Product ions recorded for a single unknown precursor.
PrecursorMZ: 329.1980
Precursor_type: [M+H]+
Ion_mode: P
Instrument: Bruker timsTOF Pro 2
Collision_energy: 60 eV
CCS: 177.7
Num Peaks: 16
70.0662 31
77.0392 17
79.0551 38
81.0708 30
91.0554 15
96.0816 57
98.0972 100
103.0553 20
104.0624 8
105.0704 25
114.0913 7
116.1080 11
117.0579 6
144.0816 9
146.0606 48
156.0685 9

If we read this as [M+H]+, the neutral should be 329.1980 - 1.0073 = 328.1907 Da.
30 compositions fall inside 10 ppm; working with C18H24N4O2 (+2.4 ppm; RDBE 9).
Candidate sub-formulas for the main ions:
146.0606 C9H8NO+, loss of C9H17N3O
98.0972 C6H12N+, loss of C12H13N3O2
96.0816 C6H10N+, loss of C12H15N3O2
79.0551 C6H7+, loss of C12H18N4O2
70.0662 C4H8N+, loss of C14H17N3O2
Cleaved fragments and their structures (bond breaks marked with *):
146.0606 *Cc1cccc(CNC(*)=O)c1
98.0972 *C1CCN(*)C(C)C1
96.0816 *C1CCN(*)C(C)C1
79.0551 *c1cccc(*)c1
Output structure C1(C)CC(O)CCN1C(=O)NCc1cccc(Cn2cccn2)c1, formula C18H24N4O2.
